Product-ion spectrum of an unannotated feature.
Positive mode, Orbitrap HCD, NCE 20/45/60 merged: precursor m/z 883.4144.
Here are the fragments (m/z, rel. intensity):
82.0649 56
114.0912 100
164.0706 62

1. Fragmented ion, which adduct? [M+H]+
2. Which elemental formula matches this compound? C49H54N8O8
3. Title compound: Velpatasvir
4. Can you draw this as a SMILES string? c1cc2[nH]c(C3CCC(C)N3C(=O)C(NC(=O)OC)C(C)C)nc2c2cc3c(cc12)-c1ccc(-c2cnc(C4CC(COC)CN4C(=O)C(NC(=O)OC)c4ccccc4)[nH]2)cc1CO3
